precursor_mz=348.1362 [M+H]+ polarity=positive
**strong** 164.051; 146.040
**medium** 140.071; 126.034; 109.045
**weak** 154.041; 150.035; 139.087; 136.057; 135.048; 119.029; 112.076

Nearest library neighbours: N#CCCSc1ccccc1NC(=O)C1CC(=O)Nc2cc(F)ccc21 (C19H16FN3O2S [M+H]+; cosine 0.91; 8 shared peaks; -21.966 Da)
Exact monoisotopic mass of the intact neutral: 347.1281
Which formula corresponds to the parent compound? C17H18FN3O4
Which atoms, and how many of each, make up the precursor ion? C17H19FN3O4+
Rings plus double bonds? 10
What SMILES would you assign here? C1(C(=O)NCCN2C(=O)CCCC2=O)CC(=O)Nc2cc(F)ccc21
Instrument: Bruker timsTOF Pro 2
CE: 60 eV
CCS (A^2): 175.0
